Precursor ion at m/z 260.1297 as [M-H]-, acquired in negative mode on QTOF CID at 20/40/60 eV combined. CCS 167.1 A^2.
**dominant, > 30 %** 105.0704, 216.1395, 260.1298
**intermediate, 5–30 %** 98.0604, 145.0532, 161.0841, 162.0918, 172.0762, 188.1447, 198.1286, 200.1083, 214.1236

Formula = C15H19NO3
Groups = carboxylic acid, amide, benzene ring
Smiles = Cc1cccc(C(=O)N(CC(=O)O)CC2CC2)c1C
